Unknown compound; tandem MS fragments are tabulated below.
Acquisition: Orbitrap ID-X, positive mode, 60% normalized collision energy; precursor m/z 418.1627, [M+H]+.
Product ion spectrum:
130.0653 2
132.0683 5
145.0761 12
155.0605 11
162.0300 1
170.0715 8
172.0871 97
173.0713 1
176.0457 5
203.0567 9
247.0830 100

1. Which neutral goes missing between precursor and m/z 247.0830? C10H9N3
2. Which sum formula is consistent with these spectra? C21H19N7O3
3. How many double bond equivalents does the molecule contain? 16
4. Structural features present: amide, aniline nitrogen, pyridine, morpholine
5. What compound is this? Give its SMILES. Nc1ccc(-c2cccc(C(=O)Nc3cnc4nc(N5CCOCC5)oc4c3)n2)cn1
